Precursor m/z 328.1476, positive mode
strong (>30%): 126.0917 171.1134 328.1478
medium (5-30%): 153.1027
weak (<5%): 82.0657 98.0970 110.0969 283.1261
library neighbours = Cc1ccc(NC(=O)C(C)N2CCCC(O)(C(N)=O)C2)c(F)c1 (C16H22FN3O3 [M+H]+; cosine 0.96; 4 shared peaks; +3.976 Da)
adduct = [M+H]+
formula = C15H19F2N3O3
fragments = 171.1134 C8H15N2O2+, 153.1027 C8H13N2O+, 126.0917 C7H12NO+, 110.0969 C7H12N+, 98.0970 C6H12N+
smiles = C(=O)(Nc1cc(F)ccc1F)C(C)N1CCCC(O)(C(N)=O)C1
instrument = Bruker timsTOF Pro 2
collision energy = 20/40/60 eV combined
ccs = 177.6
